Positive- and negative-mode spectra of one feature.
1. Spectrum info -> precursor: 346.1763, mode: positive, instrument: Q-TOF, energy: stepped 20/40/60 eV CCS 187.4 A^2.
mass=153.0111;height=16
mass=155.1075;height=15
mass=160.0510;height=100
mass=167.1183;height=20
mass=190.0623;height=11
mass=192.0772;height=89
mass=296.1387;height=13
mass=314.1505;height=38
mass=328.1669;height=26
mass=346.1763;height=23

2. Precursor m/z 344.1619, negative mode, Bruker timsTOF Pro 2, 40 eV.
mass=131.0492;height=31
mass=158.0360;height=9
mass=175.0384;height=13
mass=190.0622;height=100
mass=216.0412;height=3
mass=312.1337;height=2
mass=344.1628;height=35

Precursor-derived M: 345.1690 from 346.1763 as [M+H]+, 345.1692 from 344.1619 as [M-H]-.
formula: C18H23N3O4
fragments: from the [M-H]- precursor, 216.0412 C10H6N3O3-; 190.0622 C9H8N3O2-; 158.0360 C8H4N3O-
smiles: C1COC(CC)CC1CC(=O)Nc1ccn2ncc(C(=O)OC)c2c1
